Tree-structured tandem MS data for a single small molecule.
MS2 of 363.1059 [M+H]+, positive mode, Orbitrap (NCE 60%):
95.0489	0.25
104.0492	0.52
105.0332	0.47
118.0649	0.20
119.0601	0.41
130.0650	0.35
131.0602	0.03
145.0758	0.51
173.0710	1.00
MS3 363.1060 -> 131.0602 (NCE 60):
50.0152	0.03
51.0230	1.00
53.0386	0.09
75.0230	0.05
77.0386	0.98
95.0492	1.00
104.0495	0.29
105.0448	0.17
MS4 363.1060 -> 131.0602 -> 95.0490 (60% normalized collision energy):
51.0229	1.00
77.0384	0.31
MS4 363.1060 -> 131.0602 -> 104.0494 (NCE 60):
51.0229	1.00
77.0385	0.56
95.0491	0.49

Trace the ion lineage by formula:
C17H14F3N4O2+ -(C9H7F3N2O2)-> C8H7N2+ -(CHN)-> C7H6N+
Q: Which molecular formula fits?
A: C17H13F3N4O2
Q: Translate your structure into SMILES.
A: O=C(NCCc1nnc(-c2ccccc2)o1)c1ccnc(C(F)(F)F)c1
